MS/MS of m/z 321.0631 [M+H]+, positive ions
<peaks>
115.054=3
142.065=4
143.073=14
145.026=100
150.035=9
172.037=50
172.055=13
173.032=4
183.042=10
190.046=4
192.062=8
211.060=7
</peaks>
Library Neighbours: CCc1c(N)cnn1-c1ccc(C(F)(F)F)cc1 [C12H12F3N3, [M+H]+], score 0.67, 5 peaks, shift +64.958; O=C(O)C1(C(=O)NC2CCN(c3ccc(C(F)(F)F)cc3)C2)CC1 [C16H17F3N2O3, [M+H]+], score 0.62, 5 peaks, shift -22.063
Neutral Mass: 320.0555
Formula: C11H11F3N4O2S
Groups: sulfonamide, benzene ring, trifluoromethyl
Smiles: NS(=O)(=O)CCc1cn(-c2ccccc2C(F)(F)F)nn1
Instrument: Orbitrap ID-X
Collision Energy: NCE 60%
